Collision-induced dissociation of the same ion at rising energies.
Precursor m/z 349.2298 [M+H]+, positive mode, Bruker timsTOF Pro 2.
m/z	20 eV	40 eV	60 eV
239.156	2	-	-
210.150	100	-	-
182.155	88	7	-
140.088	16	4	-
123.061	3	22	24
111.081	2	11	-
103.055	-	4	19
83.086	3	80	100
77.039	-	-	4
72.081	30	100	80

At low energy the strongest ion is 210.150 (C12H20NO2+), but at high energy 83.086 (C6H11+) outgrows it.
{"formula": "C20H29FN2O2", "smiles": "C(=O)(NCCc1cccc(F)c1)C(NC(=O)C1CCCCC1)C(C)C"}
